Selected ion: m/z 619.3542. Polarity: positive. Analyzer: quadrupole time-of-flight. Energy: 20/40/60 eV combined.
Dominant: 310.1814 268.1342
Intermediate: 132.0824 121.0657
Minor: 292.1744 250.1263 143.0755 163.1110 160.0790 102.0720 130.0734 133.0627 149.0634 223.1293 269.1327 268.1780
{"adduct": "[2M+H]+", "formula": "C17H24FNO3", "precursor_ion": "C34H49F2N2O6+", "rdbe": "6", "smiles": "Cc1ccc(C(C)C)c(OCC(=O)N2CC(F)CC2CO)c1"}
